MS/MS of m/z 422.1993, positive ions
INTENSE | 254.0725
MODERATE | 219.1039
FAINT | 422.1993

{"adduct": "[M+H]+", "neutral_mass": "421.1921", "candidate_formulas": "C25H28ClN3O (-0.2 ppm), C14H26F2N9O2P (+1.2 ppm), C15H28FN7O4S (+3.0 ppm), C23H27N5OS (-3.8 ppm), C22H28FNO6 (+4.6 ppm); 57 CHNOPSFCl formulas within 5 ppm", "formula": "C25H28ClN3O", "precursor_ion": "C25H29ClN3O+", "fragments": "254.0725 C16H13ClN+; 219.1039 C16H13N+", "smiles": "O=C(NC1CC1)C1CCN(Cc2cc3ccccc3n2Cc2cccc(Cl)c2)CC1", "name": "1-({1-[(3-CHLOROPHENYL)METHYL]-1H-INDOL-2-YL}METHYL)-N-CYCLOPROPYLPIPERIDINE-4-CARBOXAMIDE", "instrument": "Orbitrap ID-X", "collision_energy": "NCE 20%"}
